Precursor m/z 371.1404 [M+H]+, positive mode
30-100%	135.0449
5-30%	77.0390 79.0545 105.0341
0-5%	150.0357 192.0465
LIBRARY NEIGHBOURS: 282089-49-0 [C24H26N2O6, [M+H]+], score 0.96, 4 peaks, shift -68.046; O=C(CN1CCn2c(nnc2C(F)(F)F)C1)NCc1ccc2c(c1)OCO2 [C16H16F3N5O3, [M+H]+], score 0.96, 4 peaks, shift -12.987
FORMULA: C20H19FN2O4
FRAGMENTS: 192.0465 C10H7FNO2+; 79.0545 C6H7+; 77.0390 C6H5+
SMILES: O=C1CCc2cc(C(=O)N(CC)Cc3ccc4c(c3)OCO4)c(F)cc2N1
INSTRUMENT: Bruker timsTOF Pro 2
COLLISION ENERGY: 60 eV
CCS: 188.7
